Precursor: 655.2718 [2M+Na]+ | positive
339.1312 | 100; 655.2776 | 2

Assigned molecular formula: C17H20N2O4. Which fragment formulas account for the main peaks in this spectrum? 339.1312 C17H20N2NaO4+. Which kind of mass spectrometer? Bruker timsTOF Pro 2. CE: 20 eV. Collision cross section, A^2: 238.3.
